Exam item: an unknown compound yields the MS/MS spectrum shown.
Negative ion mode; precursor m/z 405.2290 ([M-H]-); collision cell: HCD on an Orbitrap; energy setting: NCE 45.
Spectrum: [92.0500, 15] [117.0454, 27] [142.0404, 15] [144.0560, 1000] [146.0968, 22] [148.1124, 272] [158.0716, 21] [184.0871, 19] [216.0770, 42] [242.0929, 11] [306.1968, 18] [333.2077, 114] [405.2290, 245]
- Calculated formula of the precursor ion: C24H29N4O2-
- Assigned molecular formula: C24H30N4O2
- Assigned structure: CCCCN(CCCNc1nc(C(=O)OCC)nc2ccccc12)c1ccccc1
- Best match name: ethyl 4-({3-[butyl(phenyl)amino]propyl}amino)quinazoline-2-carboxylate
